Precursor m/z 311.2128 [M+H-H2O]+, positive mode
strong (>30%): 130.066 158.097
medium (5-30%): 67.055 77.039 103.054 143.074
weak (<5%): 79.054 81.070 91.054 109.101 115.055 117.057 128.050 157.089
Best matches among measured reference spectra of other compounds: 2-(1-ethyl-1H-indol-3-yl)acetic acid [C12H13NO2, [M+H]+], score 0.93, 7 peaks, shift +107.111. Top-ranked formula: C20H28N2O2. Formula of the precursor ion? C20H27N2O+. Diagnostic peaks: 130.066 = indolylmethyl (quinolinium), 77.039 = phenyl. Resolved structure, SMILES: CCn1cc(CC(=O)NCC(C)(O)C2CCCC2)c2ccccc21. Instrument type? Bruker timsTOF Pro 2. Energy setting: 60 eV. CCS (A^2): 179.8.
